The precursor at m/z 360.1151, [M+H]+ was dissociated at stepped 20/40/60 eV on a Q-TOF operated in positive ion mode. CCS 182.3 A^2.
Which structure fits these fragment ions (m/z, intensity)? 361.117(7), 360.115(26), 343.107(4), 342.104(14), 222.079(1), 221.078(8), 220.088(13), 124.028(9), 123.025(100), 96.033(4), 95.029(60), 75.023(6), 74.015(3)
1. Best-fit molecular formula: C21H14FN3O2
2. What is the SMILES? O=C(Nc1ccccc1-c1nc2ccccc2[nH]c1=O)c1cccc(F)c1
